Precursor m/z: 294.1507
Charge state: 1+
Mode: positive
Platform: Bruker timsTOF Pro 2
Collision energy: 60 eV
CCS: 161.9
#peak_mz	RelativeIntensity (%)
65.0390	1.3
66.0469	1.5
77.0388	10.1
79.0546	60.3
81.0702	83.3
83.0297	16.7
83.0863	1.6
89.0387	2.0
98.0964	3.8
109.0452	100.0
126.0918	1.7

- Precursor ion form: [M+H]+
- Monoisotopic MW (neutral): 293.1427
- Best-fit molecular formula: C16H20FNO3
- Peak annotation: 109.0452 C7H6F+, 98.0964 C6H12N+, 81.0702 C6H9+, 79.0546 C6H7+, 77.0388 C6H5+
- Telltale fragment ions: 109.0452 = fluorobenzyl, 77.0388 = phenyl
- Best-matching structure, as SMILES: COC(=O)C1CCCCC1NC(=O)Cc1ccccc1F
